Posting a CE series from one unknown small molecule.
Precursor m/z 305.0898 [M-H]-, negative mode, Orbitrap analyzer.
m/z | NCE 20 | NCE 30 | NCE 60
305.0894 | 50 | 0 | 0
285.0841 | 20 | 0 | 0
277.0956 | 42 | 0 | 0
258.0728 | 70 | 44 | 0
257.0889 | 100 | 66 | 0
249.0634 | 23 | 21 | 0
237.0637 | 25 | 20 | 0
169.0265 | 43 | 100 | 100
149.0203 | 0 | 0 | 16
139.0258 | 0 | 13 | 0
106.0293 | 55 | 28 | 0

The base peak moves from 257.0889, C15H11F2N2-, at the lowest energy to 169.0265, C9H4F3-, at the highest.
Fragment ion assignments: 285.0841 C16H11F2N2O-, 277.0956 C15H12F3N2-, 258.0728 C15H10F2NO-, 257.0889 C15H11F2N2-, 249.0634 C13H8F3N2-, 169.0265 C9H4F3-, 149.0203 C9H3F2-, 106.0293 C6H4NO-. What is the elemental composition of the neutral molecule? C16H13F3N2O. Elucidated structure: c1(C#CCNC(=O)CC2(C#N)CC2)ccc(C(F)(F)F)cc1.
